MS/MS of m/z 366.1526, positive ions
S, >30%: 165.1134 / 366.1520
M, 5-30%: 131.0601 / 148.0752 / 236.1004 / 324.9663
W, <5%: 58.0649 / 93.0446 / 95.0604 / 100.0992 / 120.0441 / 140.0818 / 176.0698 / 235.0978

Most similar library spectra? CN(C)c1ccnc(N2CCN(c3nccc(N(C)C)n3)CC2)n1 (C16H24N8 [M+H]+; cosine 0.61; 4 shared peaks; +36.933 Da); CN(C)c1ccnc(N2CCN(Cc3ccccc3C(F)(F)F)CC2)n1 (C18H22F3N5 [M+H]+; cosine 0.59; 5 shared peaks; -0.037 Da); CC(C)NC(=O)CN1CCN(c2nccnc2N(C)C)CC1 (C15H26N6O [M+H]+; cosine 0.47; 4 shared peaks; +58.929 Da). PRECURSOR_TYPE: [M+Na]+. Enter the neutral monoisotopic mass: 343.1644. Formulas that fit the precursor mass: C12H22ClN9O (-0.6 ppm), C14H27F2NO4S (+1.4 ppm), C13H26FNO8 (-2.5 ppm), C17H21N5O3 (-3.1 ppm), C15H20F3N5O (+4.0 ppm); 20 CHNOPSFCl formulas within 5 ppm. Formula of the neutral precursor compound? C17H21N5O3. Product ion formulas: 148.0752 C9H10NO+, 131.0601 C8H7N2+, 58.0649 C3H8N+. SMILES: O=c1c(C)c(C)ncn1CC(=O)NCCn1nc(C2CC2)ccc1=O. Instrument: Orbitrap ID-X, MSn scans merged into one pseudo-MS2. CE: merged NCE 20/40/45/60.
